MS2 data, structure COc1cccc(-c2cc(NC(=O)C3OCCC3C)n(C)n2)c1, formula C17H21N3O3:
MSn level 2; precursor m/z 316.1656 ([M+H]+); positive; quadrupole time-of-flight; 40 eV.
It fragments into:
85.066:7% [C5H9O+] 161.096:3% 189.090:18% 204.114:100% [C11H14N3O+] 215.070:15%
230.093:53% [C12H12N3O2+] 288.171:5% [C16H22N3O2+]
